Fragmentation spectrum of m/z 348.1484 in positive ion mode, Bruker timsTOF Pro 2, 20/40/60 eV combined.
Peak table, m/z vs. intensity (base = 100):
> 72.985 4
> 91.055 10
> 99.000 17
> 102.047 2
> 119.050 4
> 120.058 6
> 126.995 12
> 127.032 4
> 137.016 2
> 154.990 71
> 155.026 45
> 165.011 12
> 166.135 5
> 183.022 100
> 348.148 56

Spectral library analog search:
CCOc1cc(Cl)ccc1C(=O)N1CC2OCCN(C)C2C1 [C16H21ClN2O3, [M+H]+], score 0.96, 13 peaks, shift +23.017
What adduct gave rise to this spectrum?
[M+H]+
Molecular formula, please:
C18H22ClN3O2
State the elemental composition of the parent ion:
C18H23ClN3O2+
Can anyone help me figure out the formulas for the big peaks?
183.022 C9H8ClO2+, 155.026 C8H8ClO+, 154.990 C7H4ClO2+
How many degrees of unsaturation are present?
9
Please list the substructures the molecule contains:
amide; benzene ring; piperidine; pyrazole; aryl chloride
Structure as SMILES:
CCOc1cc(Cl)ccc1C(=O)N1CCC(c2cnn(C)c2)CC1
